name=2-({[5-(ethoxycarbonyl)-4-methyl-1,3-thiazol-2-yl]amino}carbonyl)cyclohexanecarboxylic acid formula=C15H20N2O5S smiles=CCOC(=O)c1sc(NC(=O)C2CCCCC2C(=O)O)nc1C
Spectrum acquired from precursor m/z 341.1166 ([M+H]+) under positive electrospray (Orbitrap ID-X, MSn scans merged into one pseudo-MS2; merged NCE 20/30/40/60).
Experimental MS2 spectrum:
{"ms2": {"43.0291": 4.2, "44.0495": [5.3, "C2H6N+"], "44.9793": 21.3, "70.9949": 5.0, "73.0105": 39.9, "81.0696": [10.2, "C6H9+"], "88.0215": 18.8, "115.0324": [31.5, "C4H7N2S+"], "141.0116": [4.6, "C5H5N2OS+"], "159.0222": [100.0, "C5H7N2O2S+"], "185.0015": [14.9, "C6H5N2O3S+"], "187.0535": [49.0, "C7H11N2O2S+"], "213.0329": [3.7, "C8H9N2O3S+"], "295.0748": [4.9, "C13H15N2O4S+"], "323.1060": [15.7, "C15H19N2O4S+"], "341.1153": [4.9, "C15H21N2O5S+"]}}
